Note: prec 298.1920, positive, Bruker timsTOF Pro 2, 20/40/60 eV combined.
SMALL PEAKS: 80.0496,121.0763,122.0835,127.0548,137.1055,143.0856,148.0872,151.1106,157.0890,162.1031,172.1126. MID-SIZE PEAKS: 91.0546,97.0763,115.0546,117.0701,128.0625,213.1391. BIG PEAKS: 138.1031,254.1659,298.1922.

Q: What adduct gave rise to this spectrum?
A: [M+H]+
Q: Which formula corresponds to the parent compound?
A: C18H23N3O
Q: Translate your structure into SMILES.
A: c1cccc(C2(CNc3nc(C)nc(C)c3C)CC(O)C2)c1
